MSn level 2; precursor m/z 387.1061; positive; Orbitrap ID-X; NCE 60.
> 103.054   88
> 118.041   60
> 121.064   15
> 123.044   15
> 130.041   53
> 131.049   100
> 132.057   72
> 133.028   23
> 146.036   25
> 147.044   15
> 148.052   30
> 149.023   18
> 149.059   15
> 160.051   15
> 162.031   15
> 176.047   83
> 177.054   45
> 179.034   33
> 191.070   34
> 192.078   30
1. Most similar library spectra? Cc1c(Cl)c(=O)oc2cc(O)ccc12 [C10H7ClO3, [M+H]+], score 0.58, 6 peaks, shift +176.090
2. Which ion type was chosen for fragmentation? [M+H]+
3. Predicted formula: C20H18O8
4. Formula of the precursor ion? C20H19O8+
5. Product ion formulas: 176.047 C10H8O3+; 132.057 C9H8O+; 131.049 C9H7O+; 118.041 C8H6O+; 103.054 C8H7+
6. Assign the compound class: Coumarinolignans
7. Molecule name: Moluccanin
8. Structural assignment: COc1cc(C2Oc3cc4oc(=O)ccc4cc3OC2CO)cc(OC)c1O
9. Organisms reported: Aleurites moluccanus
